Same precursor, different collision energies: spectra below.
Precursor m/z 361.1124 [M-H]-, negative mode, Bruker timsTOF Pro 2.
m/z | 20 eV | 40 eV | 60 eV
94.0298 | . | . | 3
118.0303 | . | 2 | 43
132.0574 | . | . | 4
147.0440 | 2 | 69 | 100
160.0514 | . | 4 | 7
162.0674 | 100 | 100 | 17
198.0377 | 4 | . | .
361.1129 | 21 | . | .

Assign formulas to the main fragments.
162.0674 C8H8N3O-; 118.0303 C7H4NO-
Elemental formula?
C17H16F2N4O3
Output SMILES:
Cn1nc(-c2ccco2)cc1NC(=O)NCc1cccc(OC(F)F)c1
